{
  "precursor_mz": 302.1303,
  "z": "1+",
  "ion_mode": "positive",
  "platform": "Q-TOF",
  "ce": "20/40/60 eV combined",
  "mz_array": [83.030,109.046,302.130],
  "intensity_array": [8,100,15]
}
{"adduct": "[M+H]+", "formula": "C16H16FN3O2", "fragments": "109.046 C7H6F+", "diagnostic_ions": "109.046 = fluorobenzyl", "smiles": "CN(Cc1ccccc1F)C(=O)c1cc(=O)[nH]c(C2CC2)n1", "name": "2-cyclopropyl-N-[(2-fluorophenyl)methyl]-N-methyl-6-oxo-1,6-dihydropyrimidine-4-carboxamide"}
